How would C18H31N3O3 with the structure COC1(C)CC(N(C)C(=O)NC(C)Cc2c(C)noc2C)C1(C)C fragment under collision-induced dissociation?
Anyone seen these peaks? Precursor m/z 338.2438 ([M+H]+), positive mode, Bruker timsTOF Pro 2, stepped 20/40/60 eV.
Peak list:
67.0544 7,
93.0700 4,
95.0858 45,
96.0810 10,
111.1047 7,
126.1283 100,
138.0918 4,
155.1180 2,
158.1552 4,
181.0979 5,
306.2181 46,
338.2441 4
Collision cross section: 177.3
